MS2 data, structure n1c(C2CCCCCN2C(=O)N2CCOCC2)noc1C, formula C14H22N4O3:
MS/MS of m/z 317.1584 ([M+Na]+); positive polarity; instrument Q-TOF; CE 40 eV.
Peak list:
70.0292:25[C3H4NO+] 98.0619:2[C5H8NO+] 114.0551:100[C5H8NO2+] 211.1440:38[C11H19N2O2+]
